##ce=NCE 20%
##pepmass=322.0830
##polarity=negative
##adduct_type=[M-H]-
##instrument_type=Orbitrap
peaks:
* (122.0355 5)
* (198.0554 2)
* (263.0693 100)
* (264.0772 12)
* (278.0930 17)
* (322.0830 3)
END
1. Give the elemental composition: C17H13N3O4
2. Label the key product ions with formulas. 278.0930 C16H12N3O2-; 264.0772 C15H10N3O2-; 122.0355 C5H4N3O-
3. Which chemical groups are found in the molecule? carboxylic acid; amide; benzene ring
4. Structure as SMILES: O=C(O)COc1ccc(NC(=O)c2ccnnc2)c2ccccc12
